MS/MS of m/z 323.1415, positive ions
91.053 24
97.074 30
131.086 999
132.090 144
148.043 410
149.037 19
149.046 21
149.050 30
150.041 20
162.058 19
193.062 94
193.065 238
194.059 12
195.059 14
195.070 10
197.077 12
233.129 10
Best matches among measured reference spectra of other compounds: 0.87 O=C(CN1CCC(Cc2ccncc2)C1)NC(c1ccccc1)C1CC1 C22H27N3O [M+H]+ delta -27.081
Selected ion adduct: [M+H]+
Neutral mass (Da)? 322.1351
Q: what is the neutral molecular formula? C16H22N2O3S
Annotated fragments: 148.043 C5H10NO2S+, 131.086 C10H11+
What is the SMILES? CS(=O)(=O)N1CCCC1C(=O)NC1CCCc2ccccc21
Instrument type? Bruker timsTOF Pro 2
Collision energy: 20 eV
CCS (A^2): 179.2
